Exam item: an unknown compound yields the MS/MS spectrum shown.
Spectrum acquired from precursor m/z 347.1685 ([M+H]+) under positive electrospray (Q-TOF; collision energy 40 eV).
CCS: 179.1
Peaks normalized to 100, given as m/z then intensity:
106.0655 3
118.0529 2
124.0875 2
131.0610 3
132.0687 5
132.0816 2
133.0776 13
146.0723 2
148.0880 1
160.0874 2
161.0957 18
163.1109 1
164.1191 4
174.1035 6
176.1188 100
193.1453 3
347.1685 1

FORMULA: C18H20F2N4O
GROUPS: amide, benzene ring, pyrrolidine, aryl fluoride
SMILES: Fc1ccc(F)c(CC(=O)N2CCCC2c2ccc(N(C)C)nn2)c1
NAME: 2-(2,5-difluorophenyl)-1-{2-[6-(dimethylamino)pyridazin-3-yl]pyrrolidin-1-yl}ethan-1-one
